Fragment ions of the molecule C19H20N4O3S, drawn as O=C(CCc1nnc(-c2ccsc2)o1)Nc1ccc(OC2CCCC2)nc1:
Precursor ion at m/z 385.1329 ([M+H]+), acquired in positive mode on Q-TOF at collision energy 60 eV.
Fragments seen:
109.0114 (24), 110.0071 (44), 110.9907 (64), 136.0222 (100), 137.0199 (32), 147.0561 (15, C8H7N2O+), 153.0127 (20, C6H5N2OS+), 207.0231 (16)
